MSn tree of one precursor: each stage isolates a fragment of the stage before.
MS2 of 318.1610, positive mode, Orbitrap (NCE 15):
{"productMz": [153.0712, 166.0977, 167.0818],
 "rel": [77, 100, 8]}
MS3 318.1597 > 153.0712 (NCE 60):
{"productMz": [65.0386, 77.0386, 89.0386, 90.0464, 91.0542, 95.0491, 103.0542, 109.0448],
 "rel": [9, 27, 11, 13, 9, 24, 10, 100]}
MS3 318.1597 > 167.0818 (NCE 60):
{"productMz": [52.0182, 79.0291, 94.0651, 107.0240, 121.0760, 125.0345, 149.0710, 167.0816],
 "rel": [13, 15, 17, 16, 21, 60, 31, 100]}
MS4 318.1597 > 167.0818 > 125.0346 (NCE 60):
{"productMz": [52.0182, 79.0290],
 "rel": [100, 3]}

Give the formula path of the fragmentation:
C17H21FN3O2+ -(C8H11N3O)-> C9H10FO+
Adduct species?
[M+H]+
Formula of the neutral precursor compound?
C17H20FN3O2
Which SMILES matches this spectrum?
COc1ccc(C(C)NC(=O)c2cn3c(n2)CCCC3)cc1F
